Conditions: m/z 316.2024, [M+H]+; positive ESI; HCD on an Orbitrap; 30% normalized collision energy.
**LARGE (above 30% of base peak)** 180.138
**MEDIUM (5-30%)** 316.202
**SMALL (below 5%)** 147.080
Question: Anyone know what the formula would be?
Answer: C18H25N3O2
Question: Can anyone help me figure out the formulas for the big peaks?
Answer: 180.138 C11H18NO+; 147.080 C10H11O+
Question: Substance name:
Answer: Saxagliptin
Question: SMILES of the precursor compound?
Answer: N#CC1CC2CC2N1C(=O)C(N)C12CC3CC(CC(O)(C3)C1)C2
